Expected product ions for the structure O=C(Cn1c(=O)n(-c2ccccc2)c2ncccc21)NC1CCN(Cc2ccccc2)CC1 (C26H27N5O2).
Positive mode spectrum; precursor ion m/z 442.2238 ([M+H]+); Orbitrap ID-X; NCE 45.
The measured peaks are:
82.0649  7% "C5H8N+" | 84.0805  5% "C5H10N+"
91.0540  100% "C7H7+" | 135.0801  3%
161.0820  3% "C8H9N4+" | 174.1277  28% "C12H16N+"
224.0818  12% "C13H10N3O+" | 306.1026  2%
314.1288  11% | 359.1502  3%
442.2236  3% "C26H28N5O2+"
